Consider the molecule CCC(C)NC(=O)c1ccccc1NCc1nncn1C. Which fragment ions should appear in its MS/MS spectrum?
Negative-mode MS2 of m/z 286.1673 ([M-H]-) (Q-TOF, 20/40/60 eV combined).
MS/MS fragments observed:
77.0397/12 = C6H5-
131.0382/6
145.0412/35 = C8H5N2O-
203.1193/100 = C12H15N2O-
286.1679/45 = C15H20N5O-
CCS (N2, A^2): 169.1
